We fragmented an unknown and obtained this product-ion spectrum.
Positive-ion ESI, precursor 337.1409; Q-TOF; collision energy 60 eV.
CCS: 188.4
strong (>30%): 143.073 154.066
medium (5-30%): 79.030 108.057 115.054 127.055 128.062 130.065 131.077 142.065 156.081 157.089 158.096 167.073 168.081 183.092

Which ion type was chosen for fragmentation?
[M+H]+
Which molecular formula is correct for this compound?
C17H16N6O2
Output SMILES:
Cc1c(C(=O)O)nnn1-c1cccc2c1CCN(c1cnccn1)C2
Which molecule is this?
5-methyl-1-[2-(pyrazin-2-yl)-1,2,3,4-tetrahydroisoquinolin-5-yl]-1H-1,2,3-triazole-4-carboxylic acid
